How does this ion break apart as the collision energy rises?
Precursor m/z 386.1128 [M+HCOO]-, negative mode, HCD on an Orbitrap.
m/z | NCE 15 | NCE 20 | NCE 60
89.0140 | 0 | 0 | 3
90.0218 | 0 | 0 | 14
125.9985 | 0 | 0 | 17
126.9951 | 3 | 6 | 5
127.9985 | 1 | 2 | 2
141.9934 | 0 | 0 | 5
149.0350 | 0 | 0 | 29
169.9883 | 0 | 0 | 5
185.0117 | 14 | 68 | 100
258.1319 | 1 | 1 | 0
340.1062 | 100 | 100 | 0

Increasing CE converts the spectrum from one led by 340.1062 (C15H19ClN3O4-) to one led by 185.0117 (C7H6ClN2O2-).
formula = C15H20ClN3O4
smiles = c1(NC(=O)NCC2CCCC(C)O2)cnc(C(=O)OC)c(Cl)c1
